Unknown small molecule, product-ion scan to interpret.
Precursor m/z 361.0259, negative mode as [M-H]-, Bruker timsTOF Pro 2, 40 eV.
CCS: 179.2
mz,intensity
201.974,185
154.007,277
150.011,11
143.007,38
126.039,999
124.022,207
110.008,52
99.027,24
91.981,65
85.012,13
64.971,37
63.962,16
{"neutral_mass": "362.0326", "precursor_ion": "C14H15ClFN2O2S2-", "fragments": "201.974 C7H5ClNO2S-, 143.007 C7H5ClF-, 124.022 C6H6NS-, 91.981 CH2NO2S-, 64.971 HO2S-", "formula": "C14H16ClFN2O2S2", "rdbe": "7", "groups": "sulfonamide; benzene ring; thiazole; aryl fluoride; aryl chloride", "smiles": "CCc1cnc(CCNS(=O)(=O)Cc2cc(Cl)ccc2F)s1"}
